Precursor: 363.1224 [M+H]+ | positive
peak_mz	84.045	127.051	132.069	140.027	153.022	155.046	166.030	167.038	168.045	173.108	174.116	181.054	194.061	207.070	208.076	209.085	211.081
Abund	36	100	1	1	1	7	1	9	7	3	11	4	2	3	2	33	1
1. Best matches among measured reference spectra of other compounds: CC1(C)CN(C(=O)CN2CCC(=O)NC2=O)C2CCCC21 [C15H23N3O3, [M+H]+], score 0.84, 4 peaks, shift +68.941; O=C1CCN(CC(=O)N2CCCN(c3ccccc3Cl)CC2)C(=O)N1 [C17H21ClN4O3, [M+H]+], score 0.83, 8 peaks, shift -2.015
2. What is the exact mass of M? 362.1146
3. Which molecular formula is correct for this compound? C17H19ClN4O3
4. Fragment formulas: 209.085 C11H14ClN2+; 174.116 C11H14N2+; 167.038 C8H8ClN2+; 127.051 C5H7N2O2+; 84.045 C4H6NO+
5. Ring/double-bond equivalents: 10
6. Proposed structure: N1(C(=O)CN2CCC(=O)NC2=O)CCN(C2CC2)c2cc(Cl)ccc21
7. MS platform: Bruker timsTOF Pro 2
8. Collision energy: 40 eV
9. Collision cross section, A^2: 180.7
